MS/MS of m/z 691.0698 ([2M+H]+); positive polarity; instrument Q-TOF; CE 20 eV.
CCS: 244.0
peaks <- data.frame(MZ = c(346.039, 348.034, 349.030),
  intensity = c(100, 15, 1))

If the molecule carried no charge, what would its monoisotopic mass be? 345.0305
Which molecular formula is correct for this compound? C14H13F2NO3S2
State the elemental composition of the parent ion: C28H27F4N2O6S4+
